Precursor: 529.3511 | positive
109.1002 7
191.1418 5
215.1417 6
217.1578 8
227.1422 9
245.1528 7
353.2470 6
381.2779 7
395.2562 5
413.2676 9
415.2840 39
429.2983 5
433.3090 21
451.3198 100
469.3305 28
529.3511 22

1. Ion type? [M+H]+
2. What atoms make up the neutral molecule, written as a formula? C32H48O6
3. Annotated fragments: 469.3305 C30H45O4+, 451.3198 C30H43O3+, 433.3090 C30H41O2+, 415.2840 C26H39O4+, 413.2676 C26H37O4+, 245.1528 C16H21O2+, 227.1422 C16H19O+, 217.1578 C15H21O+
4. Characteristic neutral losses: C2H4O2 (acetic acid) to 469.3305
5. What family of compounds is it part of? Lipids and lipid-like molecules > Prenol lipids
6. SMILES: CC(=O)OC(CC(C)C1=C2CC(O)C3C4(C)CCC(=O)C(C)(C)C4CCC3(C)C2(C)CC1=O)C1OC1(C)C
7. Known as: Alisol C monoacetate
8. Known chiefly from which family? Alismataceae
9. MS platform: Orbitrap ID-X
10. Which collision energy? 30% (normalized)
